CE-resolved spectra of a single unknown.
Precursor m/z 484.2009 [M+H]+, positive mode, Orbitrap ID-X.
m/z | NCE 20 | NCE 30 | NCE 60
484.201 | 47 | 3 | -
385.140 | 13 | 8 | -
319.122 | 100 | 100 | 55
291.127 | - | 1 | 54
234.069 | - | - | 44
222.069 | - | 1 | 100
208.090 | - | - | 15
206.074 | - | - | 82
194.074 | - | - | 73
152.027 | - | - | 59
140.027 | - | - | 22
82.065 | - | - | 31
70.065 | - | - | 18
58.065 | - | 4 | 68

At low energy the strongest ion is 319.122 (C15H19N4O2S+), but at high energy 222.069 (C10H12N3OS+) outgrows it.
1. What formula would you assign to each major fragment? 319.122 C15H19N4O2S+, 291.127 C14H19N4OS+, 234.069 C11H12N3OS+, 222.069 C10H12N3OS+, 208.090 C10H14N3S+, 206.074 C10H12N3S+, 194.074 C9H12N3S+, 152.027 C6H6N3S+
2. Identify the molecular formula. C24H29N5O4S
3. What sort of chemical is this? Benzenoids > Benzene and substituted derivatives > Benzoic acids and derivatives
4. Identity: ETHYL 4-[2-({6-[4-(CYCLOPROPYLCARBAMOYL)PIPERIDIN-1-YL]PYRIMIDIN-4-YL}SULFANYL)ACETAMIDO]BENZOATE
5. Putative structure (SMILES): c1cc(NC(=O)CSc2cc(N3CCC(C(=O)NC4CC4)CC3)ncn2)ccc1C(=O)OCC
